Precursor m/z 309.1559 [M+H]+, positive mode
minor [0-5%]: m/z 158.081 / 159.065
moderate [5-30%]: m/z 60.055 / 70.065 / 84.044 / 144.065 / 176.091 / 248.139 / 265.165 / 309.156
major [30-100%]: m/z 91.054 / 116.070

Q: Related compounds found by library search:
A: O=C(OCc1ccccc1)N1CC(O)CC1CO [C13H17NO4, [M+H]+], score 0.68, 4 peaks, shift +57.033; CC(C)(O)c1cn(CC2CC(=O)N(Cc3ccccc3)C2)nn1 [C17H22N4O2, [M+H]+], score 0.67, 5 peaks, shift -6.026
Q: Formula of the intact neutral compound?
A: C14H20N4O4
Q: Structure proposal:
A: NC(N)=NCCCC(NC(=O)OCc1ccccc1)C(=O)O
Q: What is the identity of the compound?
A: (2S)-5-carbamimidamido-2-(phenylmethoxycarbonylamino)pentanoic acid
Q: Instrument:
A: Orbitrap ID-X
Q: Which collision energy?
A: NCE 30
